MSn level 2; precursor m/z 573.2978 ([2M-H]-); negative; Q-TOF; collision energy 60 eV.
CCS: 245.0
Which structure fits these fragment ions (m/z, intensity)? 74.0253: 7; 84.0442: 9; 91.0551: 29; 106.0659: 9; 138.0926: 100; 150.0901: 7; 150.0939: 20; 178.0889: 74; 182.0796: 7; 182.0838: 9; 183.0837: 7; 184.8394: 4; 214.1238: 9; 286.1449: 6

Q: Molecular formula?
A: C17H21NO3
Q: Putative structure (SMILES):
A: O=C(O)CN(CCc1ccccc1)C(=O)C1CC=CCC1
